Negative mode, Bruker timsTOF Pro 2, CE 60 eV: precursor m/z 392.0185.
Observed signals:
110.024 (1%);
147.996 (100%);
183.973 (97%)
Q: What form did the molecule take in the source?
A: [M-H]-
Q: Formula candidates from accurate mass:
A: C15H12Cl2F3N3O2 (-0.2 ppm), C11H10ClF6N5S (+2.1 ppm), C13H11ClF3N5O2S (-4.2 ppm), C21H12ClNO3S (+8.0 ppm); 197 CHNOPSFCl formulas within 10 ppm
Q: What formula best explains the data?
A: C15H12Cl2F3N3O2
Q: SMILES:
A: O=C(NC1CCN(CC(F)(F)F)C1=O)c1[nH]c2ccc(Cl)cc2c1Cl
